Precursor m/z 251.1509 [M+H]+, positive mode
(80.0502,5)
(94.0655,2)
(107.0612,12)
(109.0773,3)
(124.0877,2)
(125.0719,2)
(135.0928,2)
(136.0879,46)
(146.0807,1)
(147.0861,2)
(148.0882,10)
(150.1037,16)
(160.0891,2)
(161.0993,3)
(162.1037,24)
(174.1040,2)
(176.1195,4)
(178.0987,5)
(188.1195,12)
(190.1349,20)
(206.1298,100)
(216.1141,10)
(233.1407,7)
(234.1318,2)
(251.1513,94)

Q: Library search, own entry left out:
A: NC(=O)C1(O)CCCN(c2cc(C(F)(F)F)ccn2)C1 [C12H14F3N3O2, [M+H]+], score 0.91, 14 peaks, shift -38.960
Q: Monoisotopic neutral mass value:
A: 250.1430
Q: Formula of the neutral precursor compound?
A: C12H18N4O2
Q: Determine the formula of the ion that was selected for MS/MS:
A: C12H19N4O2+
Q: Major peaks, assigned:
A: 206.1298 C11H16N3O+; 162.1037 C9H12N3+; 136.0879 C7H10N3+
Q: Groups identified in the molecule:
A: amide, alcohol, piperidine, pyrimidine
Q: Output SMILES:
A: Cc1cnc(N2CCCC(O)(C(N)=O)C2)nc1C
Q: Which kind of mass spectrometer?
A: Bruker timsTOF Pro 2
Q: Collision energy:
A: 20/40/60 eV combined
Q: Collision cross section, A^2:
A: 153.5
